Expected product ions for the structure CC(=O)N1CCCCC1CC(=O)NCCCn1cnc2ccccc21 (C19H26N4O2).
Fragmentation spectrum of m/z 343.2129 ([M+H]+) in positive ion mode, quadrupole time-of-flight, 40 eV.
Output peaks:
225.160 [24]
168.103 [5]
166.124 [4]
142.087 [3]
126.092 [71]
125.108 [8]
109.065 [5]
100.076 [16]
84.081 [100]
CCS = 176.7
